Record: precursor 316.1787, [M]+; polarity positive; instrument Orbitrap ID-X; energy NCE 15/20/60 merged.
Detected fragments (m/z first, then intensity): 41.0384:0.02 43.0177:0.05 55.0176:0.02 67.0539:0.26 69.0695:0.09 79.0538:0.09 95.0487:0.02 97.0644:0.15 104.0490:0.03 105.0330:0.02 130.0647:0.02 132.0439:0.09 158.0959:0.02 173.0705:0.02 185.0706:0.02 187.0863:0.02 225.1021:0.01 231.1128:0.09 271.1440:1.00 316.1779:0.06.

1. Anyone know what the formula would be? C18H24N2O3
2. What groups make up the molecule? methoxy, aniline nitrogen, benzene ring
3. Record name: 2-cyclopropyl-N-[2-methoxy-1-(oxan-4-yl)ethyl]-1,3-benzoxazol-6-amine
4. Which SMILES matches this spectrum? COCC(Nc1ccc2nc(C3CC3)oc2c1)C1CCOCC1
